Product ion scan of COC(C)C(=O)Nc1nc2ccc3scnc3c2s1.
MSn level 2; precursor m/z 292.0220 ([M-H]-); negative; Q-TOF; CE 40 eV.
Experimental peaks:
145.9946(2) 173.0050(19) 178.9738(13) 204.9777(45) 205.9855(100)
259.9961(4) 292.0224(4)
